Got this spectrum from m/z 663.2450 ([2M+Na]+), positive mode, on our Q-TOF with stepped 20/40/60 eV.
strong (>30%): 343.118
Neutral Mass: 320.1273
Formula: C18H16N4O2
Precursor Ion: C36H32N8NaO4+
Rdbe: 13
